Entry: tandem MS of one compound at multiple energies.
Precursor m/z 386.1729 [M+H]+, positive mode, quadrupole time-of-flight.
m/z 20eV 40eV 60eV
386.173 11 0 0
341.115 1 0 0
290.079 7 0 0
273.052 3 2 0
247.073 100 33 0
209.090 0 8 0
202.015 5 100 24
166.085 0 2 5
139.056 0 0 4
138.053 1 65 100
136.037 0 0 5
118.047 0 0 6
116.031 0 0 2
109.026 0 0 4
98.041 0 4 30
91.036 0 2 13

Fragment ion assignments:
202.015 C5H7F3NO2S+; 138.053 C5H7F3N+; 91.036 C4H5F2+
Top-ranked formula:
C15H26F3N3O3S
Structure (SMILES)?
C1(NC(=O)N2CC(C(F)(F)F)C(S(=O)(=O)N(C)C)C2)CCCCCC1
Name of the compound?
(3S,4S)-N-cycloheptyl-3-(dimethylsulfamoyl)-4-(trifluoromethyl)pyrrolidine-1-carboxamide
